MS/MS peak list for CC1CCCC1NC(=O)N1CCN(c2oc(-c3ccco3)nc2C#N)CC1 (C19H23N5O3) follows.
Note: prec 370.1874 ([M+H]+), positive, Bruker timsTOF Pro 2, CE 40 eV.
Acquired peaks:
Tall [above 30% of base peak]	85.076	159.020	245.104
Medium [5-30%]	81.033	113.071	131.024	135.056	161.035	174.067	190.061	217.109	218.093
Collision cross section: 188.9
